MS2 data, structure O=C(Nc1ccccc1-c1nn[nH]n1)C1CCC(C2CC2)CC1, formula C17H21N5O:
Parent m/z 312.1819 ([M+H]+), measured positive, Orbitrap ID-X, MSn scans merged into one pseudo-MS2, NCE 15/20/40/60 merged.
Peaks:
* m/z = 55.054, RelativeIntensity = 6.9, ann = C4H7+
* m/z = 65.038, RelativeIntensity = 4.7, ann = C5H5+
* m/z = 67.054, RelativeIntensity = 39.5, ann = C5H7+
* m/z = 77.038, RelativeIntensity = 5.3, ann = C6H5+
* m/z = 79.054, RelativeIntensity = 20.3, ann = C6H7+
* m/z = 81.070, RelativeIntensity = 100.0, ann = C6H9+
* m/z = 91.054, RelativeIntensity = 10.9, ann = C7H7+
* m/z = 95.049, RelativeIntensity = 10.7, ann = C6H7O+
* m/z = 105.070, RelativeIntensity = 7.6, ann = C8H9+
* m/z = 106.065, RelativeIntensity = 58.9, ann = C7H8N+
* m/z = 123.117, RelativeIntensity = 50.9, ann = C9H15+
* m/z = 133.101, RelativeIntensity = 19.2, ann = C10H13+
* m/z = 134.071, RelativeIntensity = 6.8
* m/z = 151.112, RelativeIntensity = 17.5, ann = C10H15O+
* m/z = 162.077, RelativeIntensity = 70.9, ann = C7H8N5+
* m/z = 312.182, RelativeIntensity = 5.6, ann = C17H22N5O+
